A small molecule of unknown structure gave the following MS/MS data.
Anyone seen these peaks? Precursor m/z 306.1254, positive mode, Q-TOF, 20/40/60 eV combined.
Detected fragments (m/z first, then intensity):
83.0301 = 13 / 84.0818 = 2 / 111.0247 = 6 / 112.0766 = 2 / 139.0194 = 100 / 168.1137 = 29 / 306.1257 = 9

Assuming [M+H]+, subtracting the adduct gives 306.1254 - 1.0073 = 305.1181 Da for the neutral.
41 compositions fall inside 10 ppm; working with C15H16FN3O3 (+1.8 ppm; RDBE 9).
Explaining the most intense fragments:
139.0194 C7H4FO2+, loss of C8H13N3O
111.0247 C6H4FO+, loss of C9H13N3O2
83.0301 C5H4F+, loss of C10H13N3O3
Answer: C15H16FN3O3, Cc1noc(C2CCN(C(=O)c3ccc(O)cc3F)CC2)n1
